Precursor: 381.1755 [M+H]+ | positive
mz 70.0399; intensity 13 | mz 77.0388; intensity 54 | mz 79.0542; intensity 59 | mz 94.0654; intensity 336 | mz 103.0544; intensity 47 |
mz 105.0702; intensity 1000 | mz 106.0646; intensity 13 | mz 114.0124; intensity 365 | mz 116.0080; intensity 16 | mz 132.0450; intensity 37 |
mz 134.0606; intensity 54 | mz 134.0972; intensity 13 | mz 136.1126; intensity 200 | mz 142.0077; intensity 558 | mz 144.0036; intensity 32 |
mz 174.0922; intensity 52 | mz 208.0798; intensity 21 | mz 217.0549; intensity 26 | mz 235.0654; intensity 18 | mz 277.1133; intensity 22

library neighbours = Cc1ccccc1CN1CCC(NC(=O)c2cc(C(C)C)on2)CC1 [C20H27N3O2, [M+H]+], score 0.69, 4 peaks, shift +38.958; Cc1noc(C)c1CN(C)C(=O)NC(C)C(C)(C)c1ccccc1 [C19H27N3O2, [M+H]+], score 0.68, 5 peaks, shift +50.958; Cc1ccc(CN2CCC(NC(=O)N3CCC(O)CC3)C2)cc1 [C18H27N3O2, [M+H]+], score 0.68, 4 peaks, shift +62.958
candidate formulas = C21H24N4OS (+3.0 ppm), C14H26F5N2O2P (+7.9 ppm), C11H25F4N6O2P (-8.0 ppm), C14H29N4O4PS (+9.2 ppm), C13H23F3N8S (-9.5 ppm); 88 CHNOPSFCl formulas within 10 ppm
formula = C21H24N4OS
precursor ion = C21H25N4OS+
fragments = 142.0077 C4H4N3OS+, 136.1126 C9H14N+, 114.0124 C3H4N3S+, 105.0702 C8H9+, 94.0654 C6H8N+
diagnostic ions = 77.0388 = phenyl
name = N-phenyl-2-{[4-(1-phenylethyl)-4H-1,2,4-triazol-3-yl]sulfanyl}-N-(propan-2-yl)acetamide
smiles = CC(C)N(C(=O)CSc1nncn1C(C)c1ccccc1)c1ccccc1
instrument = Bruker timsTOF Pro 2
collision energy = 40 eV
ccs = 193.1
